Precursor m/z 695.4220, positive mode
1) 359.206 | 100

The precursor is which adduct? [2M+Na]+. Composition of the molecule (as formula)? C17H28N4O3. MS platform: Bruker timsTOF Pro 2. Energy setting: 40 eV. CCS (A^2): 286.9.
